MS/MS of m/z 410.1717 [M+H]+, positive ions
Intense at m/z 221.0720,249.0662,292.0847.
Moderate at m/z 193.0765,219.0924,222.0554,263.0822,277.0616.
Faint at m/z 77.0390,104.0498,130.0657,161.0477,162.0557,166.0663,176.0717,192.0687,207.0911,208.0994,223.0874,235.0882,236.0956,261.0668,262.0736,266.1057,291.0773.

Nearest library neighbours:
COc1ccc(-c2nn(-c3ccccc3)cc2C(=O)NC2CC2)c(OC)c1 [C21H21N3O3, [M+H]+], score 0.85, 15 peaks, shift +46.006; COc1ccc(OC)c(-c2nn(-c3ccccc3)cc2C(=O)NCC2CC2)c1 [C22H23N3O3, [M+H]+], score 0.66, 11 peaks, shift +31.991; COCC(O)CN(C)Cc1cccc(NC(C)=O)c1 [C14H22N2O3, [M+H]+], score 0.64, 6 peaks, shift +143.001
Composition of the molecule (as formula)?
C22H23N3O5
Major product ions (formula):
291.0773 C17H11N2O3+, 263.0822 C16H11N2O2+, 219.0924 C15H11N2+
Give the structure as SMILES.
COc1ccc(-c2nn(-c3ccccc3)cc2C(=O)N(C)CCC(=O)O)c(OC)c1
What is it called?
3-{1-[3-(2,4-dimethoxyphenyl)-1-phenyl-1H-pyrazol-4-yl]-N-methylformamido}propanoic acid
Which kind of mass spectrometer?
Bruker timsTOF Pro 2
CE:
60 eV
CCS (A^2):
201.4
